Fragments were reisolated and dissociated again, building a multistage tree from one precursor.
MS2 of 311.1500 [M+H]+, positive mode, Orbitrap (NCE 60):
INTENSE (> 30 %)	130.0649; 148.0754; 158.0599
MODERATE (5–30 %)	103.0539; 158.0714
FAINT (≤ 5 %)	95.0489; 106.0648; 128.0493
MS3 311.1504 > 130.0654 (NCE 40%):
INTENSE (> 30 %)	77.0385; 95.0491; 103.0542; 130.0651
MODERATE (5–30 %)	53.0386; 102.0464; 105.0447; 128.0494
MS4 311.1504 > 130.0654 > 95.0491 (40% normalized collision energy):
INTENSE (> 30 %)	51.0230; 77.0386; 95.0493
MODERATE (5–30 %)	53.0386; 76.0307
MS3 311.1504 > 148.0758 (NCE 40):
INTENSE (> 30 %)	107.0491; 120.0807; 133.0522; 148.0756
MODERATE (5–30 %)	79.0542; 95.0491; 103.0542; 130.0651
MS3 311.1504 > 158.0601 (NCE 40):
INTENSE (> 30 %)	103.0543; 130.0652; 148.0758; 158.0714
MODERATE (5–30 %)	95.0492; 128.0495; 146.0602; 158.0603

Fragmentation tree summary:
C17H19N4O2+ -(C8H11N3O2)-> C9H8N+
C17H19N4O2+ -(C7H11N3O)-> C10H8NO+
Anyone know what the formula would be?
C17H18N4O2
Translate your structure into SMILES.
Cn1ccc2c(C(=O)N3CCC(c4ncon4)CC3)cccc21
